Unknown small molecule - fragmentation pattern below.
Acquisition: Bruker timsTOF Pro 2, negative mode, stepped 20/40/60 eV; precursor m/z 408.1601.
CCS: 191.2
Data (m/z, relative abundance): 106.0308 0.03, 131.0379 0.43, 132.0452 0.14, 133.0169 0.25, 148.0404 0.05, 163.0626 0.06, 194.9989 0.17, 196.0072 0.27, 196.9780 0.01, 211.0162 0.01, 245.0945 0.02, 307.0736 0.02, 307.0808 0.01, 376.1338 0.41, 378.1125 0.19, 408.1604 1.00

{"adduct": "[M-H]-", "formula": "C19H27N3O5S", "smiles": "COc1ccc(S(=O)(=O)N2CCCCC2C(=O)N2CCCC2)cc1NC(C)=O"}
